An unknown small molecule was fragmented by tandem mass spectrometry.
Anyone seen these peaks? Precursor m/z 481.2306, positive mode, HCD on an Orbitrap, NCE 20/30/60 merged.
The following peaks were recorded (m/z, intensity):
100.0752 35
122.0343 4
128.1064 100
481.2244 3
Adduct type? [M+H]+. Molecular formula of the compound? C23H28N8O4. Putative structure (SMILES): COc1c(OCCCN2CCOCC2)ccc2c3n(c(=NC(=O)c4cnc(N)nc4)nc12)CCN3. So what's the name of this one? Copanlisib.
